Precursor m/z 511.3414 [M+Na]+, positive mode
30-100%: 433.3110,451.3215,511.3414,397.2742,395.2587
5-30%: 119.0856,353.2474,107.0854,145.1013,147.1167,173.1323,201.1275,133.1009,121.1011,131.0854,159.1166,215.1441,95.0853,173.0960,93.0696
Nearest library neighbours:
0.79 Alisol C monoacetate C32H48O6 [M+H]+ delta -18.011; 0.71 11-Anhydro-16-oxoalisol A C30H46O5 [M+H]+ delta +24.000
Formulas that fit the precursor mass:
C27H49FO6 (+1.8 ppm), C26H44F4N4 (+4.0 ppm), C30H48O5 (+4.1 ppm); 27 CHNOPSFCl formulas within 5 ppm
So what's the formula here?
C30H48O5
Single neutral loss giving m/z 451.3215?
H5NaO2
Which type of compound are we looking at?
Lipids and lipid-like molecules > Prenol lipids > Triterpenoids
What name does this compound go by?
alisol F
SMILES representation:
CC1(C)C(=O)CCC2(C)C1CCC1(C)C2C(O)CC2=C3C(C)CC(C(O)C(C)(C)O)OC3CC21C
Instrument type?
Orbitrap ID-X
Energy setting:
stepped or merged NCE 20/30/60
